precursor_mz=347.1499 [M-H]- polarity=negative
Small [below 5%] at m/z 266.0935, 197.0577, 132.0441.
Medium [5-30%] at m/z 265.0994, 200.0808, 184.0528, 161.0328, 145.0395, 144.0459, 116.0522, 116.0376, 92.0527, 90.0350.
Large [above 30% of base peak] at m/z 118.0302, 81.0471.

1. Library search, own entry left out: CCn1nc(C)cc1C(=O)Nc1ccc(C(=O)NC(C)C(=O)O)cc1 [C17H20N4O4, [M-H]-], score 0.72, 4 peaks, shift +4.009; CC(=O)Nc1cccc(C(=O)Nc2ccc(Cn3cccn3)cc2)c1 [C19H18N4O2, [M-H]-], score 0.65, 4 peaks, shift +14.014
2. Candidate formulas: C10H26FN4O6P (-0.6 ppm), C11H27F2N4O2PS (+3.3 ppm), C20H20N4O2 (-4.2 ppm), C17H21FN4O3 (-7.4 ppm); 62 CHNOPSFCl formulas within 10 ppm
3. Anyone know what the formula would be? C20H20N4O2
4. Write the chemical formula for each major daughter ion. 118.0302 C7H4NO-, 116.0376 C7H4N2-, 81.0471 C4H5N2-
5. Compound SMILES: c1cccc(C(=O)NCc2ccc(C)cc2)c1NC(=O)c1ccnn1C
6. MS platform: Bruker timsTOF Pro 2
7. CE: 60 eV
8. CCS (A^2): 185.6
